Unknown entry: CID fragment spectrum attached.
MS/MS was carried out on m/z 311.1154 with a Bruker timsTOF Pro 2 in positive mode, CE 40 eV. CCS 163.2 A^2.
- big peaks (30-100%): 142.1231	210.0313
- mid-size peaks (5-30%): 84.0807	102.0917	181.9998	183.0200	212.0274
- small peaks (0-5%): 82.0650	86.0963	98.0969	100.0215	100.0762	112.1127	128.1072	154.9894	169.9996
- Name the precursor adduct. [M+H]+
- Molecular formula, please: C11H17F3N4OS
- Translate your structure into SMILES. CC(CNc1nnc(C(F)(F)F)s1)N1CCOCC1C
- Which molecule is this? N-[2-(3-methylmorpholin-4-yl)propyl]-5-(trifluoromethyl)-1,3,4-thiadiazol-2-amine
